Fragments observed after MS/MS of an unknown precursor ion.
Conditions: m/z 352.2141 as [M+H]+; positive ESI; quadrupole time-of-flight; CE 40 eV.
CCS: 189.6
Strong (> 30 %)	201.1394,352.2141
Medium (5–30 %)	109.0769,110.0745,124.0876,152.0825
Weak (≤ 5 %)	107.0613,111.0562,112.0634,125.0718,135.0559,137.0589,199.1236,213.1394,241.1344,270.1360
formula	C20H25N5O
smiles	Cc1c(NC(=O)Cn2c(C3CCCCC3)nc3ccccc32)cnn1C
